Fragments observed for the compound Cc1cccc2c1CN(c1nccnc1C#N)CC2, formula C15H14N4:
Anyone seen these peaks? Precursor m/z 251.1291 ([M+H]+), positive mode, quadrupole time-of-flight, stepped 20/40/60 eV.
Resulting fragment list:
STRONG, above 30% of base peak	224.118, 235.099, 251.129
MEDIUM, 5-30%	91.055, 106.040, 115.055, 119.086, 133.051, 146.097, 234.100, 236.104
CCS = 161.5
